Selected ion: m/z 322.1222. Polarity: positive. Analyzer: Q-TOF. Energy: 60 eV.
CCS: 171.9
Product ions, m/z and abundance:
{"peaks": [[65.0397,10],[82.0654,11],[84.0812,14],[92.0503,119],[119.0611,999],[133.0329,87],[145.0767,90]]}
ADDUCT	[M+H]+
FORMULA	C15H19N3O3S
RDBE	8
SMILES	CC(C(=O)NCC1CCS(=O)(=O)C1)n1cnc2ccccc21
